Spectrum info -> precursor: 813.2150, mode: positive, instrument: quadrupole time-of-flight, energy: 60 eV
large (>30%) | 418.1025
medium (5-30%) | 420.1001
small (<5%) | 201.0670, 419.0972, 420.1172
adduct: [2M+Na]+
formula: C15H20F3N3O4S
precursor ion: C30H40F6N6NaO8S2+
groups: sulfonamide; urea; benzene ring; pyrrolidine; trifluoromethyl
smiles: CCNS(=O)(=O)C1CCN(C(=O)NCc2ccc(OC(F)(F)F)cc2)C1
